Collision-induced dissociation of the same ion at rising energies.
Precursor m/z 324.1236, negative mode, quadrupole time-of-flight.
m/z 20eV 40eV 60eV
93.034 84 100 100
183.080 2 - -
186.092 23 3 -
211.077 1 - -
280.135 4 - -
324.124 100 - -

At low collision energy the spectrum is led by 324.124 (C19H18NO4-); at high energy, 93.034 (C6H5O-) takes over.
- Adduct: [M-H]-
- State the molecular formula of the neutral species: C19H19NO4
- What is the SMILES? O=C(O)C1CCCN1C(=O)c1ccc(COc2ccccc2)cc1
